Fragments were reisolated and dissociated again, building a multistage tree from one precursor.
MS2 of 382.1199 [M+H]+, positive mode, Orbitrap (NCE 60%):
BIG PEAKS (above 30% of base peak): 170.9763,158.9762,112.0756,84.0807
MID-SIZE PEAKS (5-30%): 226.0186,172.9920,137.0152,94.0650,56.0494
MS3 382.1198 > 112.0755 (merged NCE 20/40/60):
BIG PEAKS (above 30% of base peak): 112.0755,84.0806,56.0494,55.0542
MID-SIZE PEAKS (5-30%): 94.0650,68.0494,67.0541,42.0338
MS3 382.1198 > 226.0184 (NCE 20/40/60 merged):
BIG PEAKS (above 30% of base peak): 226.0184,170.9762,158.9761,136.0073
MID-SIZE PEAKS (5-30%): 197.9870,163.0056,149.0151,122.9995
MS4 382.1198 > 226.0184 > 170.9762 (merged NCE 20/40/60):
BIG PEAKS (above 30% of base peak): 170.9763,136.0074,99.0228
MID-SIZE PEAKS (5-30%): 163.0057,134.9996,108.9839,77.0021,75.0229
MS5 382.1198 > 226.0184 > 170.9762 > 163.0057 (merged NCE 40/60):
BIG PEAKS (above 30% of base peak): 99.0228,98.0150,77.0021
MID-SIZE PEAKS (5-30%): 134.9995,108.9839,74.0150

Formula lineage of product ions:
C17H22Cl2N5O+ -(C11H12Cl2N4)-> C6H10NO+
{"formula": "C17H21Cl2N5O", "name": "N-({1-[2-(2,5-dichlorophenyl)ethyl]-1H-1,2,3-triazol-4-yl}methyl)piperidine-4-carboxamide", "smiles": "O=C(NCc1cn(CCc2cc(Cl)ccc2Cl)nn1)C1CCNCC1"}
